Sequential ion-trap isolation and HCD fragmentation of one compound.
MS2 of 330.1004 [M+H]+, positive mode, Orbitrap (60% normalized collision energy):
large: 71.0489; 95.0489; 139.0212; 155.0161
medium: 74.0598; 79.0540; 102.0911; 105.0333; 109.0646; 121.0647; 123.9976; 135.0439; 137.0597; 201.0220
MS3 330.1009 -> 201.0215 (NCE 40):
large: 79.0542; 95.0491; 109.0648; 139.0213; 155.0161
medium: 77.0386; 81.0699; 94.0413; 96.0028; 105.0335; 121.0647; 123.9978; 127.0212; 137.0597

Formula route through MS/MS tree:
C14H20NO6S+ -(C6H11NO2)-> C8H9O4S+
formula: C14H19NO6S
smiles: COc1ccc(S(=O)(=O)N(C)C2CCOC2)c(CC(=O)O)c1
